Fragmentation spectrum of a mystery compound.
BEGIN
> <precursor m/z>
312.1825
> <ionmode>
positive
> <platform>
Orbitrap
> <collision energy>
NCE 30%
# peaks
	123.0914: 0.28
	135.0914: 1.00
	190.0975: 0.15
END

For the [M+H]+ case the neutral comes to 312.1825 - 1.0073 = 311.1752 Da.
Only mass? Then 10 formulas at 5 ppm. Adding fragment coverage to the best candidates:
C14H22FN5O2 -1.7 ppm, 100%
C17H21N5O +2.0 ppm, 100%
C15H26N3O2P -3.3 ppm, 100%
C16H26ClN3O -3.9 ppm, 89%
Equal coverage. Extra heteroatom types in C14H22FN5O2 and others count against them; C17H21N5O stands (+2.0 ppm, RDBE 10).
With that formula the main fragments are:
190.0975 C10H12N3O+, loss of C7H10N2
135.0914 C8H11N2+, loss of C9H11N3O
123.0914 C7H11N2+, loss of C10H11N3O
Candidate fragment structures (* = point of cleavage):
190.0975 *CNC(=O)c1ncnc2c1CCCC2
135.0914 *Cc1cccnc1N(C)C
123.0914 *c1cccnc1N(C)C
The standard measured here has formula C17H21N5O and structure CN(C)c1ncccc1CNC(=O)c1ncnc2c1CCCC2.
